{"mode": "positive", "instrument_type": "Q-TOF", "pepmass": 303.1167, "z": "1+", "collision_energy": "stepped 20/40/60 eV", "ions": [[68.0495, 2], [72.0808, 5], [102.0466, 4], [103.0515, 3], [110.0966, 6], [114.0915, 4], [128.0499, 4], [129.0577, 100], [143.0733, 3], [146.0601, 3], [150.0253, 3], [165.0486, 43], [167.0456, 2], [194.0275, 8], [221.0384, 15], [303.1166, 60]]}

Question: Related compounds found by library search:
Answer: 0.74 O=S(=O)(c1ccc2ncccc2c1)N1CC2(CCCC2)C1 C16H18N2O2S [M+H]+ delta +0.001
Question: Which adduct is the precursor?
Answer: [M+H]+
Question: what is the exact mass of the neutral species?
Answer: 302.1089
Question: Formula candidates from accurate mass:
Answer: C16H15F5 (+0.1 ppm), C16H18N2O2S (+1.7 ppm), C8H22N4O4S2 (+3.9 ppm), C10H20F2N2O4S (-5.8 ppm); 49 CHNOPSFCl formulas within 10 ppm
Question: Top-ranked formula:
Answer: C16H18N2O2S
Question: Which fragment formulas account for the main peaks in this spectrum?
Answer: 221.0384 C10H9N2O2S+; 165.0486 C8H9N2S+; 129.0577 C9H7N+
Question: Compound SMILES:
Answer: CC1(C)C2CN(S(=O)(=O)c3cccc4ccncc34)CC21
